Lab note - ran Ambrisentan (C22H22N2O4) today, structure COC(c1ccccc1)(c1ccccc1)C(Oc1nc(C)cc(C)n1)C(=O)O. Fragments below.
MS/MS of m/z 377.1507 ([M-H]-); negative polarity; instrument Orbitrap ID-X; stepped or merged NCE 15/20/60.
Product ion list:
> 30 %	301.1333
5–30 %	41.9980 75.0082 123.0557 192.0808 195.0805 218.0965
≤ 5 %	80.0499 133.0401 167.0858 191.0862
